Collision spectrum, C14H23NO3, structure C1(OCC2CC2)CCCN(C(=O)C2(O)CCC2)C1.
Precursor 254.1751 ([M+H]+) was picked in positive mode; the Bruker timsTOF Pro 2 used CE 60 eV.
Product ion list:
69.056;5
71.049;11
79.055;5
80.049;5
81.070;6
84.081;100
91.055;6
94.065;13
103.057;5
105.070;7
107.073;5
108.082;6
118.064;5
124.077;7
126.093;5
130.068;6
